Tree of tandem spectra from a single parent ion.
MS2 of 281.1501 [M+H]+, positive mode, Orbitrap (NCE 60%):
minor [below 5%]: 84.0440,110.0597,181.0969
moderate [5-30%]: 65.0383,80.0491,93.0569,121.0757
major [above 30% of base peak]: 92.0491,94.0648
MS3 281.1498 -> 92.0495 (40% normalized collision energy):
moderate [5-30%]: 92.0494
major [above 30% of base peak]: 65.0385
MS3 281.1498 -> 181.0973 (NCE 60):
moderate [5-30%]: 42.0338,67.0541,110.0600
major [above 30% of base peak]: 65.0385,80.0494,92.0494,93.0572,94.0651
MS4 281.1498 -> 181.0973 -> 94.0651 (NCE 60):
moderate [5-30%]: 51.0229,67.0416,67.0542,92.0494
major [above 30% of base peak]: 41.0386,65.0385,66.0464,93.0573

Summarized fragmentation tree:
C14H21N2O4+ -(C8H15NO4)-> C6H6N+
C14H21N2O4+ -(C5H8O2)-> C9H13N2O2+ -(C3H5NO2)-> C6H8N+
1. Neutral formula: C14H20N2O4
2. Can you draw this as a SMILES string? CC(C)(C)OC(=O)N(CCC(=O)O)Cc1cccnc1
